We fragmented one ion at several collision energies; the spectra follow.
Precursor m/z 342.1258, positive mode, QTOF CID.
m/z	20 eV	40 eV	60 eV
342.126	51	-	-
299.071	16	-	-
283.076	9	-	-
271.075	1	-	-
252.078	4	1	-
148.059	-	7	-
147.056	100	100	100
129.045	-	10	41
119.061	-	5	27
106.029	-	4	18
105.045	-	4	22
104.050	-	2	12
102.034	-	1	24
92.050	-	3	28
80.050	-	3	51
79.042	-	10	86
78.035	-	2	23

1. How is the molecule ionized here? [M+H]+
2. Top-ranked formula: C18H16FN3O3
3. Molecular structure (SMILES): CC(C)Oc1ccc(F)cc1NC(=O)c1cc(-c2cccnc2)on1
